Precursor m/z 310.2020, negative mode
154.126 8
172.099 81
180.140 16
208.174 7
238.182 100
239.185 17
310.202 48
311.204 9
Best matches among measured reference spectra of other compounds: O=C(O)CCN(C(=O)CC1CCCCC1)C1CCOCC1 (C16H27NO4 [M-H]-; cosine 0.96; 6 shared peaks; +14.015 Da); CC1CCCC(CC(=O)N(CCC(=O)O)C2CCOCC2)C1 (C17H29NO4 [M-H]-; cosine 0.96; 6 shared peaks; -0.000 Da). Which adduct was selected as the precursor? [M-H]-. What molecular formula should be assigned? C17H29NO4. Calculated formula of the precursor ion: C17H28NO4-. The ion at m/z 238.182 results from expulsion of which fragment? C3H4O2. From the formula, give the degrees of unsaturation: 4. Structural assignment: O=C(O)CCN(C(=O)CC1CCCCCC1)C1CCOCC1. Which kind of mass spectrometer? Bruker timsTOF Pro 2. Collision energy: 20/40/60 eV combined. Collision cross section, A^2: 192.8.
